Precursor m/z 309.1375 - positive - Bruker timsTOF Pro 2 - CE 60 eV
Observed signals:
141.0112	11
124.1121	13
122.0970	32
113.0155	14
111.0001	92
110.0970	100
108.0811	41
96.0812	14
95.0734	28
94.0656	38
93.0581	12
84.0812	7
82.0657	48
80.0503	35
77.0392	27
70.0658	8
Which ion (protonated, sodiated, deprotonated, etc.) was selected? [M+H]+. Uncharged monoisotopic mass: 308.1292. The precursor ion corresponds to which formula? C16H22ClN2O2+. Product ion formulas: 122.0970 C8H12N+, 111.0001 C6H4Cl+, 110.0970 C7H12N+, 108.0811 C7H10N+, 95.0734 C6H9N+, 94.0656 C6H8N+, 82.0657 C5H8N+, 80.0503 C5H6N+. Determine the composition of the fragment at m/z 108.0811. C7H10N+. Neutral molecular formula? C16H21ClN2O2. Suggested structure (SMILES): O=C(COc1ccc(Cl)cc1)NCC1CCN(C2CC2)C1.
